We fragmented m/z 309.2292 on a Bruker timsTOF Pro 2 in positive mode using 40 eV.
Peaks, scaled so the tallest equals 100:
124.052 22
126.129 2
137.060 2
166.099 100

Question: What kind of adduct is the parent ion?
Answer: [M+H]+
Question: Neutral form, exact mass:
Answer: 308.2212
Question: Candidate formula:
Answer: C16H28N4O2
Question: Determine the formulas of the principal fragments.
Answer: 166.099 C8H12N3O+; 124.052 C5H6N3O+
Question: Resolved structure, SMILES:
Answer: CCCc1cc(NC(=O)N2CC(C)(C)OC(C)(C)C2)n(C)n1
